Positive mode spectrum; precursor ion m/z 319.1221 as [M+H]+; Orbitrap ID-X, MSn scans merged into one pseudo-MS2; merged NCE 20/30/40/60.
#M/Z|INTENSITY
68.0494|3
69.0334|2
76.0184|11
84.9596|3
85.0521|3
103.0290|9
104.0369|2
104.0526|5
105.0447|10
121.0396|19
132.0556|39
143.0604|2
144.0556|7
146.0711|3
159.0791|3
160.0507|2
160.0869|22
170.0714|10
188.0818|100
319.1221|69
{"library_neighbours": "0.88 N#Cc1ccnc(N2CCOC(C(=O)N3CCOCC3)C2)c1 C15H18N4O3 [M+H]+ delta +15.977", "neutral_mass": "318.1150", "candidate_formulas": "C15H18N4O2S (-0.7 ppm), C12H22ClF3N2S (+1.2 ppm), C10H21F3N4S2 (-3.6 ppm); 28 CHNOPSFCl formulas within 5 ppm", "formula": "C15H18N4O2S", "groups": "amide; nitrile; thioether; pyridine; morpholine", "smiles": "C1CN(c2cccc(C#N)n2)CC(C(=O)N2CCSCC2)O1"}
